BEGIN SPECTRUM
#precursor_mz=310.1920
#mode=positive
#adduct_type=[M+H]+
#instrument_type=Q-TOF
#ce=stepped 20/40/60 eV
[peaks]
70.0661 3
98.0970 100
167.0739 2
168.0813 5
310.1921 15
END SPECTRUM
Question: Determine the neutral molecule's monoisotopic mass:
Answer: 309.1841
Question: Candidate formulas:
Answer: C19H23N3O (+2.0 ppm), C9H24FN9S (-3.9 ppm), C14H23F4N3 (+6.2 ppm); 16 CHNOPSFCl formulas within 10 ppm
Question: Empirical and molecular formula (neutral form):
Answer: C19H23N3O
Question: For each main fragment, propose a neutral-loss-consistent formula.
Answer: 168.0813 C12H10N+, 98.0970 C6H12N+, 70.0661 C4H8N+
Question: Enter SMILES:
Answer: CC1(C(=O)NCc2cccc(-c3ccccn3)c2)CCCCN1
